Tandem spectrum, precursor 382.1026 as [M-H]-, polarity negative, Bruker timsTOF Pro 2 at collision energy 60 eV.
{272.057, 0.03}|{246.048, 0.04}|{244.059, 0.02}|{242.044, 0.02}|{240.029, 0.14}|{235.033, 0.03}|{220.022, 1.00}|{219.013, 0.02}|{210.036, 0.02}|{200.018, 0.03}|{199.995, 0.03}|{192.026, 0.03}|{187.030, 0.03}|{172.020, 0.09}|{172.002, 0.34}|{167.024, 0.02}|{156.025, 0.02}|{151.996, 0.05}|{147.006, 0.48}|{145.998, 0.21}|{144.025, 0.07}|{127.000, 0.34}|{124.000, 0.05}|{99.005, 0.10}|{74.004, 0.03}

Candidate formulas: C17H16F3N3O4 (+1.5 ppm), C9H17F4N5O7 (+9.0 ppm), C13H26ClF3NO2PS (+9.5 ppm); 136 CHNOPSFCl formulas within 10 ppm
Give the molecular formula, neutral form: C17H16F3N3O4
What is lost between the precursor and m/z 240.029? C6H10N2O2
Which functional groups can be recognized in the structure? amide, phenol, methoxy, benzene ring, pyrrolidine, aryl fluoride
Proposed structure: COC1CC(c2nc(C3CC3)no2)N(C(=O)c2cc(F)c(F)c(O)c2F)C1
Compound: 3-[(2R,4S)-2-(3-cyclopropyl-1,2,4-oxadiazol-5-yl)-4-methoxypyrrolidine-1-carbonyl]-2,5,6-trifluorophenol
